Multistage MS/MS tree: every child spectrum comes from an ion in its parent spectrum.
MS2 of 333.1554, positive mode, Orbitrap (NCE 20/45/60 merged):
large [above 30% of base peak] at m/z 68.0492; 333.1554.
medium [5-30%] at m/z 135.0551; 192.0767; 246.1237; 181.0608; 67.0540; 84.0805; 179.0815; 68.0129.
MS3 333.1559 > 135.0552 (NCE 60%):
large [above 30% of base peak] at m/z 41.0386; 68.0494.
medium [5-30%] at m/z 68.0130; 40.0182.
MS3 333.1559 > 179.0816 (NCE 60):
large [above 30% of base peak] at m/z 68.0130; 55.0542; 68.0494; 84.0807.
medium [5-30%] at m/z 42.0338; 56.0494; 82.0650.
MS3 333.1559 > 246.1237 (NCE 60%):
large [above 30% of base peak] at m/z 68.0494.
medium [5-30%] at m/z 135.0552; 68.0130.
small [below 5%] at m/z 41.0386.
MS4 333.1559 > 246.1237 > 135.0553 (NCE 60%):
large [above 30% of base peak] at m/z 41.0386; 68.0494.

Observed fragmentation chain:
C16H21N4O4+ -(C9H14N2O3)-> C7H7N2O+
C16H21N4O4+ -(C7H10N2O2)-> C9H11N2O2+
C16H21N4O4+ -(C3H5NO2)-> C13H16N3O2+ -(C6H9NO)-> C7H7N2O+
Name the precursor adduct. [M+H]+. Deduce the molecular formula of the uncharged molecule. C16H20N4O4. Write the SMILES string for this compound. O=C(c1cc(=O)[nH]c(C2CC2)n1)N1CCC(N2CCOC2=O)CC1.
